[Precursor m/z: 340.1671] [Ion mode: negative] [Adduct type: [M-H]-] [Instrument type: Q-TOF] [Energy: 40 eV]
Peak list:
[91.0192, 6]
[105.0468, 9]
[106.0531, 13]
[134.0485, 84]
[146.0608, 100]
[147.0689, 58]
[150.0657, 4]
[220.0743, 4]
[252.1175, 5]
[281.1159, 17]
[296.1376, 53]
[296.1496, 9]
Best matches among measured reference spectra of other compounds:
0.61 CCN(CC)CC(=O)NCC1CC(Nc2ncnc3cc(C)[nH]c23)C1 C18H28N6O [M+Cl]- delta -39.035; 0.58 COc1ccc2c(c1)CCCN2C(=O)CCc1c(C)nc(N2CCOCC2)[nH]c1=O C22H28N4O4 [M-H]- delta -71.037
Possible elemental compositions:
C19H23N3O3 (+1.3 ppm), C16H30ClF2NS (-3.5 ppm), C15H27F3NO2P (+3.6 ppm), C14H29FNO5P (-6.9 ppm), C13H28ClN3O5 (+7.7 ppm); 42 CHNOPSFCl formulas within 10 ppm
So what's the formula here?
C19H23N3O3
What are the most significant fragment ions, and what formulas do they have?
296.1376 C17H18N3O2-; 147.0689 C9H9NO-; 146.0608 C9H8NO-; 134.0485 C7H6N2O-; 105.0468 C6H5N2-
Assigned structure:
COc1ccc2c(c1)CCCN2C(=O)c1n[nH]c2c1CC(C)OC2C
